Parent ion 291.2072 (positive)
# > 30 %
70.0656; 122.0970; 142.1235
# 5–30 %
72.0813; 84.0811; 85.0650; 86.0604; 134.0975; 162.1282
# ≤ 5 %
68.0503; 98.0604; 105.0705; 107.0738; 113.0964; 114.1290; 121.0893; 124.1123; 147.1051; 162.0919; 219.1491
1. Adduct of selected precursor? [M+H]+
2. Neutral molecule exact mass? 290.1994
3. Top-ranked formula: C17H26N2O2
4. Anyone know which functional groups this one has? amide; tertiary amine; benzene ring; morpholine
5. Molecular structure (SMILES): Cc1ccc(C)c(NC(=O)CN2CC(C)OCC2(C)C)c1
6. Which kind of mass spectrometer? Bruker timsTOF Pro 2
7. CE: 40 eV
8. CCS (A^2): 171.5
